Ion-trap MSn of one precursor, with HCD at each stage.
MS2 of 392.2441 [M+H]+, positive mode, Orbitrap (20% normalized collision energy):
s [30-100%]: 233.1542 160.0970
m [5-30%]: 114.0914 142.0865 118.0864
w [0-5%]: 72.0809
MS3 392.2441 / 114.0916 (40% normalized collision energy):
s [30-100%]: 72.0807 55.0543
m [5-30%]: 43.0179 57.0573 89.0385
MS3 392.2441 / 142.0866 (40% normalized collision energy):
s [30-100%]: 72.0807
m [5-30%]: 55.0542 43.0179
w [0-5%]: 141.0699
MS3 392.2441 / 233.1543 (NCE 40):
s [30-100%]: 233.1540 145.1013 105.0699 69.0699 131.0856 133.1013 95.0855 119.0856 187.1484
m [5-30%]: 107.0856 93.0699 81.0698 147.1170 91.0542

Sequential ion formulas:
C22H34NO5+, minus C16H22O4 gives C6H12NO+
C22H34NO5+, minus C15H22O3 gives C7H12NO2+
C22H34NO5+, minus C7H13NO3 gives C15H21O2+
1. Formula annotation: C22H33NO5
2. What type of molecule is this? Organoheterocyclic compounds / Naphthofurans
3. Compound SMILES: O=C(C)NC(C(=O)OC1CCC(C)(C)C2CC=C3C(=O)OCC3C12C)C(C)C
4. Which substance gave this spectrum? Berkedrimane A
